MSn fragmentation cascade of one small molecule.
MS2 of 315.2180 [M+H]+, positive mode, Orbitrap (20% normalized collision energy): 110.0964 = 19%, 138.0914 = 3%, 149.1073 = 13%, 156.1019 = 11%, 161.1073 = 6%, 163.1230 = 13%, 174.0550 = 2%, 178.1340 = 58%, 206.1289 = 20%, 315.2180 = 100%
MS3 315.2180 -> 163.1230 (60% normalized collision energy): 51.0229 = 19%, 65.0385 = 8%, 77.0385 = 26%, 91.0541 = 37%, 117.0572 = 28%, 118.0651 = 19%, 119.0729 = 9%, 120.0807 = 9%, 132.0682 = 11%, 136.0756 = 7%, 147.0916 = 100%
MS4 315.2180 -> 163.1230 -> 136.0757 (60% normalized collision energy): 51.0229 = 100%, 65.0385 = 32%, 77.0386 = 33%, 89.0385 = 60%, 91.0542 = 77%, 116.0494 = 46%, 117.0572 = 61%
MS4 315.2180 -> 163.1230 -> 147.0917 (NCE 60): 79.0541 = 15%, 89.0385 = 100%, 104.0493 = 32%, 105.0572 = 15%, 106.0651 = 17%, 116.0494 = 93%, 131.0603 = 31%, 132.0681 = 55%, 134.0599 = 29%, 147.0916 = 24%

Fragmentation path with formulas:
C18H27N4O+ -(C8H12N2O)-> C10H15N2+ -(CH4)-> C9H11N2+
Molecular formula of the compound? C18H26N4O. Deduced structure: CN(C)c1nccc2c1CN(C(=O)C13CCCC1NCC3)CC2.
